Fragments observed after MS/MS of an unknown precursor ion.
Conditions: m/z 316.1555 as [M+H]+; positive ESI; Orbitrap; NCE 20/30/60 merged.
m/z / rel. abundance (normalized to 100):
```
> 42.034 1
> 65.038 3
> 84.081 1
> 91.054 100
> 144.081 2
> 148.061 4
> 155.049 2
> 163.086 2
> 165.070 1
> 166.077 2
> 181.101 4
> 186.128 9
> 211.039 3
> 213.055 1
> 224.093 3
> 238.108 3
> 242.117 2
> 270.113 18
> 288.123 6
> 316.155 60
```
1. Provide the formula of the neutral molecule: C19H17N5
2. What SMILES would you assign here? N#Cc1cnc(N(Cc2ccccc2)Cc2ccccc2)nc1N
